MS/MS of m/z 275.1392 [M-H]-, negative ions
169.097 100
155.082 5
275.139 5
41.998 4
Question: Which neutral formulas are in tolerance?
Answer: C10H20F4N2O2 (+1.4 ppm), C13H22F2N2S (-2.5 ppm), C15H20N2O3 (-3.3 ppm); 7 CHNOPSFCl formulas within 5 ppm
Question: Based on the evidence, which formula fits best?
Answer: C15H20N2O3
Question: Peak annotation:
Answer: 169.097 C8H13N2O2-; 155.082 C7H11N2O2-; 41.998 CNO-
Question: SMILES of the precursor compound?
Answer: c1cc(O)ccc1CC1NC(=O)C(CC(C)C)NC1=O
Question: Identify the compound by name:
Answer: cyclo(L-Tyr-L-Leu)
Question: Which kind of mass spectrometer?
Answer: Orbitrap ID-X
Question: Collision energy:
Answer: 30% (normalized)
